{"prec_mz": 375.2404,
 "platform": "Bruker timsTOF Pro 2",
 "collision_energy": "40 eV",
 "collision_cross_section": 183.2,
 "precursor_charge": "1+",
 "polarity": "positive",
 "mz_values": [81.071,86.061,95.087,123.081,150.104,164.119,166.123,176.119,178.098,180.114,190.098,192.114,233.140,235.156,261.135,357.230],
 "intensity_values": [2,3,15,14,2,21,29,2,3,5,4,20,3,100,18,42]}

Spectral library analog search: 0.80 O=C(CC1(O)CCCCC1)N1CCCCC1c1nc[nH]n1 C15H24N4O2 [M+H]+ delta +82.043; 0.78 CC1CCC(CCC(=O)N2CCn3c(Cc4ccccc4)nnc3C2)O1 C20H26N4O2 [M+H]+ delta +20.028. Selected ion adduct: [M+H]+. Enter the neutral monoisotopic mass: 374.2318. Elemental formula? C20H30N4O3. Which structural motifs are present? amide; alcohol; morpholine; pyrrolidine; pyrimidine. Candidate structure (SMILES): O=C(CC1(O)CCCCC1)N1CCOC(c2ccnc(N3CCCC3)n2)C1.
